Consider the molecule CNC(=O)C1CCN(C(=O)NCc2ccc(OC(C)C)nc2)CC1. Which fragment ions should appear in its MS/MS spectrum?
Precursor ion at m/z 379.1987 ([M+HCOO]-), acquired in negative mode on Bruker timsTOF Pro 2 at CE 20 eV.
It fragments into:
strong (>30%): 141.104 333.195
medium (5-30%): 311.168
